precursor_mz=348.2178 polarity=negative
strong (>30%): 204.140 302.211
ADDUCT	[M+HCOO]-
FORMULA	C19H29NO2
FRAGMENTS	302.211 C19H28NO2-; 204.140 C13H18NO-
NEUTRAL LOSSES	CH2O2 (formic acid from the adduct) to 302.211
NAME	3-(4-tert-butylphenyl)-N-[2-(hydroxymethyl)cyclopentyl]propanamide
SMILES	CC(C)(C)c1ccc(CCC(=O)NC2CCCC2CO)cc1
INSTRUMENT	Bruker timsTOF Pro 2
COLLISION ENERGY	40 eV
CCS	192.8
